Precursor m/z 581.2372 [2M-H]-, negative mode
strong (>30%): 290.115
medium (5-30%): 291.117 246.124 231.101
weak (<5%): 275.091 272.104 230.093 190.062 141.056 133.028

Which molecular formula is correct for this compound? C14H17N3O4. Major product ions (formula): 290.115 C14H16N3O4-; 272.104 C14H14N3O3-; 246.124 C13H16N3O2-; 190.062 C9H8N3O2-. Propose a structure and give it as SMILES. Cc1noc2ncc(NC(=O)CC(C)(C)CC(=O)O)cc12. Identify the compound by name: 3,3-dimethyl-4-({3-methyl-[1,2]oxazolo[5,4-b]pyridin-5-yl}carbamoyl)butanoic acid. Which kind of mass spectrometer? Bruker timsTOF Pro 2. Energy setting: 40 eV. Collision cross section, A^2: 239.7.
